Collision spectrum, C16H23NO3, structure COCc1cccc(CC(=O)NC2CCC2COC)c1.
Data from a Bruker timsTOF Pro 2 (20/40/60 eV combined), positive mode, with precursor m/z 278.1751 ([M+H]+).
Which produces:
246.1495   11 (C15H20NO2+) / 216.1386   25 (C14H18NO+) / 148.0760   15 (C9H10NO+) / 135.0805   10 (C9H11O+) / 131.0494   14 (C9H7O+) / 114.0917   13 (C6H12NO+) / 105.0702   100 (C8H9+) / 103.0546   19 (C8H7+) / 84.0811   76 (C5H10N+) / 79.0547   16 (C6H7+) / 77.0390   21 (C6H5+) / 67.0547   9 (C5H7+)
